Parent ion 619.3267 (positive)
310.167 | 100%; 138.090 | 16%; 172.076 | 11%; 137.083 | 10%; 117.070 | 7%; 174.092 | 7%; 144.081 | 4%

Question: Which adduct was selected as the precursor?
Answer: [2M+H]+
Question: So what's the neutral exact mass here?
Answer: 309.1590
Question: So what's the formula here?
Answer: C17H19N5O
Question: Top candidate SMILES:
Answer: n1c(CN2CCn3c(C)nnc3C2)coc1-c1ccc(C)cc1
Question: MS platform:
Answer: Bruker timsTOF Pro 2
Question: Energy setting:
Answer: stepped 20/40/60 eV
Question: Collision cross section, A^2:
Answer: 243.0
